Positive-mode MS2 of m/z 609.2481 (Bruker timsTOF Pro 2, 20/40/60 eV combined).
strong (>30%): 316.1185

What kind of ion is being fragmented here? [2M+Na]+
Q: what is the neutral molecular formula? C13H16FN5O2
Main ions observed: 316.1185 C13H16FN5NaO2+
